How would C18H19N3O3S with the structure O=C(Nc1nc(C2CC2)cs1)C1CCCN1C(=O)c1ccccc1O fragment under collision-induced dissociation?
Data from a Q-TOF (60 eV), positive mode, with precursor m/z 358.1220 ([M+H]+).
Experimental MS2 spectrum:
mz=121.029 int=83 "C7H5O2+", mz=121.033 int=100, mz=135.081 int=62
mz=141.050 int=47, mz=180.088 int=35 "C9H12N2O2+", mz=297.992 int=12
